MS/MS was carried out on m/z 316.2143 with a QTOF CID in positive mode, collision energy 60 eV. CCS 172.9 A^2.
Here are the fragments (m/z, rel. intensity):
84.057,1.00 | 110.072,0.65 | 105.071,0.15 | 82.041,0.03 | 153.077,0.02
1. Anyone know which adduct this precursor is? [M+H]+
2. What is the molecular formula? C17H25N5O
3. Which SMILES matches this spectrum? Cc1cccc(C(C)(C)CNC(=O)NC(C)c2nncn2C)c1
